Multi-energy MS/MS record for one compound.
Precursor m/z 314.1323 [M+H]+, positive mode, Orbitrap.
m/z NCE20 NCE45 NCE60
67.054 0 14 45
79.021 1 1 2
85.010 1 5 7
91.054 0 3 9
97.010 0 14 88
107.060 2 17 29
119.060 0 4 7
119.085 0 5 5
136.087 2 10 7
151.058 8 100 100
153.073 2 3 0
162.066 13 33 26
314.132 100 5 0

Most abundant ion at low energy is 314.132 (C17H20N3OS+); at high energy it is 151.058 (C9H11S+).
- Can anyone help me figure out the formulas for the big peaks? 162.066 C8H8N3O+; 151.058 C9H11S+; 136.087 C7H10N3+; 107.060 C6H7N2+; 97.010 C5H5S+; 67.054 C5H7+
- Which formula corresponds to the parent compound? C17H19N3OS
- Assigned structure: c1ccsc1C1(C(=O)N2CCc3ncncc3C2)CCCC1
